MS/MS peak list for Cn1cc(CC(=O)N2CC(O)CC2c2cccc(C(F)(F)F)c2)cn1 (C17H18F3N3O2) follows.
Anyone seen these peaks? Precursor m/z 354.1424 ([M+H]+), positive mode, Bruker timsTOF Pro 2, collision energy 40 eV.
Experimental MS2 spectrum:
strong (>30%): 95.0612 266.1293 [C16H16N3O+]
medium (5-30%): 123.0560 221.0893 209.1077 214.0846 [C11H11F3N+] 314.1305 [C17H17FN3O2+] 294.1238 [C17H16N3O2+] 212.0869 227.0987 129.0706 177.0516 [C11H7F2+] 194.0811 229.1139 183.0925 238.1341 [C15H16N3+]
Ion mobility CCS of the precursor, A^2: 175.1
